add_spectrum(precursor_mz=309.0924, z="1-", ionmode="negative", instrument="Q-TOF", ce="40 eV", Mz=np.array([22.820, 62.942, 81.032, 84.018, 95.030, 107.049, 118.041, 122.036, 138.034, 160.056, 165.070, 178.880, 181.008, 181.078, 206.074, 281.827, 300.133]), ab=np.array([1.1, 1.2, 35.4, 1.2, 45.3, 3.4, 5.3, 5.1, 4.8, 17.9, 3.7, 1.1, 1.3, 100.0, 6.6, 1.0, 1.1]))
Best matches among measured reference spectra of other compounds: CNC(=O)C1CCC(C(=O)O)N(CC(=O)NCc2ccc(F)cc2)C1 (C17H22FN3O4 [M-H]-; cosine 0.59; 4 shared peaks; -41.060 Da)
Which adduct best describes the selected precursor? [M-H]-
Assigned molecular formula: C14H16ClFN4O
Identify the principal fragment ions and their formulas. 206.074 C12H13ClN-, 160.056 C10H7FN-, 122.036 C5H4N3O-, 118.041 C6H4N3-, 95.030 C6H4F-
What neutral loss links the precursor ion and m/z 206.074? C2H2FN3O
Suggested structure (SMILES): COC1CC(c2ncn[nH]2)N(Cc2ccc(F)cc2Cl)C1
